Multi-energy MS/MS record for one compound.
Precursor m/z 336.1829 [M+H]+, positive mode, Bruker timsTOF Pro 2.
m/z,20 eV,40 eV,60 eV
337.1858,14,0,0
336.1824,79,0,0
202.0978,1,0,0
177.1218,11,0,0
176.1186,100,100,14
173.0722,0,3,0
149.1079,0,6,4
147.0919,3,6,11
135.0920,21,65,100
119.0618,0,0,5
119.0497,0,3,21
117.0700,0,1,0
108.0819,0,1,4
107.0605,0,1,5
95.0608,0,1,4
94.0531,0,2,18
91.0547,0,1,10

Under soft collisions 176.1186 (C10H14N3+) leads; under hard collisions 135.0920 (C8H11N2+) leads.
Fragments: 176.1186 C10H14N3+, 147.0919 C9H11N2+, 135.0920 C8H11N2+, 94.0531 C5H6N2+
Formula: C19H21N5O
Smiles: C1CC1n1cnc2c1CCN(Cc1nnc(-c3ccc(C)cc3)o1)C2
